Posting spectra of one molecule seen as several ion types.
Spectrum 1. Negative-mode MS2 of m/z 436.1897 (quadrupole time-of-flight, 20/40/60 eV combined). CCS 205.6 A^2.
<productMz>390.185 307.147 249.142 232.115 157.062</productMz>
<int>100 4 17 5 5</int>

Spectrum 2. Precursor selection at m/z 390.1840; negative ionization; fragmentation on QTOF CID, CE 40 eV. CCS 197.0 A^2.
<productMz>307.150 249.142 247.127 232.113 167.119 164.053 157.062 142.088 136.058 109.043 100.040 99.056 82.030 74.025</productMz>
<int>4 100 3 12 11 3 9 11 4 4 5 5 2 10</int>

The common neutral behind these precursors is 391.1915 from 436.1897 as [M+HCOO]-, 391.1913 from 390.1840 as [M-H]-.
Question: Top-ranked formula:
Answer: C20H26FN3O4
Question: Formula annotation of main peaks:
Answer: from the [M-H]- precursor, 249.142 C14H18FN2O-; 167.119 C9H15N2O-; 157.062 C6H9N2O3-; 142.088 C7H12NO2-; 74.025 C2H4NO2-
Question: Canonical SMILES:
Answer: Cc1ccc(CNC(=O)C2CCN(C(=O)CN3CCOCC3=O)CC2)cc1F
